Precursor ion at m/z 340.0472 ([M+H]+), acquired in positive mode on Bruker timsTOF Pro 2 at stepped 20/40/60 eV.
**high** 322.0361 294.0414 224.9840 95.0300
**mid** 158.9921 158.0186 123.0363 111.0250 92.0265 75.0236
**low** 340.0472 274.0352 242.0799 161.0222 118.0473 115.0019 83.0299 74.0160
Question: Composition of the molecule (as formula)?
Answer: C12H12F3NO5S
Question: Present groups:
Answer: carboxylic acid; sulfonamide; benzene ring; pyrrolidine; trifluoromethyl
Question: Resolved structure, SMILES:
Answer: O=C(O)C1CCN(S(=O)(=O)c2ccccc2OC(F)(F)F)C1
